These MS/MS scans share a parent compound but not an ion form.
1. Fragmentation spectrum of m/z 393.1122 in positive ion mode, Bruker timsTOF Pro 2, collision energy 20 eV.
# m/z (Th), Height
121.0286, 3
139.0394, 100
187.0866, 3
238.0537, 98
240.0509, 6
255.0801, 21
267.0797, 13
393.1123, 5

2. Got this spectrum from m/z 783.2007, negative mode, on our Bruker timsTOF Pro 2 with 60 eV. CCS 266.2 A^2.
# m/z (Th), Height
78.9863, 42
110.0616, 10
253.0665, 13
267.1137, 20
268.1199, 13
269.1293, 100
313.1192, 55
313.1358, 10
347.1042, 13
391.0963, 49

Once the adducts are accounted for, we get 392.1049 from 393.1122 as [M+H]+, 392.1040 from 783.2007 as [2M-H]-.
formula	C18H20N2O6S
fragments	from the [M+H]+ precursor, 267.0797 C12H15N2O3S+, 255.0801 C11H15N2O3S+, 238.0537 C11H12NO3S+, 187.0866 C11H11N2O+, 139.0394 C7H7O3+
smiles	Cc1oc(CNC(=O)c2ccc3c(c2)CC(C)N3S(C)(=O)=O)cc1C(=O)O
name	5-{[(1-methanesulfonyl-2-methyl-2,3-dihydro-1H-indol-5-yl)formamido]methyl}-2-methylfuran-3-carboxylic acid
